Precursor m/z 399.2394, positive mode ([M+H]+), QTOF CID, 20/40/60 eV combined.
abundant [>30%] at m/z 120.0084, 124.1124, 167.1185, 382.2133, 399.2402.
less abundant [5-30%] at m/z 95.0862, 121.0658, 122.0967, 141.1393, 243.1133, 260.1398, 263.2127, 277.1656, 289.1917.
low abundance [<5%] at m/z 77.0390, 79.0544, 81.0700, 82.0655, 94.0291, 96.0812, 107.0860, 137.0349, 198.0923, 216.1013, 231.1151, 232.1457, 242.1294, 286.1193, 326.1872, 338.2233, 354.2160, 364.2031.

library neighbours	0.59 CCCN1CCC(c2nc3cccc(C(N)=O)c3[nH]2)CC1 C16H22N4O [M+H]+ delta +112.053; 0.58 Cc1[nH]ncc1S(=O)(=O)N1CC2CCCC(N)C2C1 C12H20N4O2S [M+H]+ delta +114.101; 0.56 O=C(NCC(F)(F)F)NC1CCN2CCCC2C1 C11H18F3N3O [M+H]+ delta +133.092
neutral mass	398.2318
formula	C22H30N4O3
smiles	NC(=O)c1c[nH]c(C(=O)N2CCC(C3(NC(=O)CC4CC4C4CC4)CC3)CC2)c1
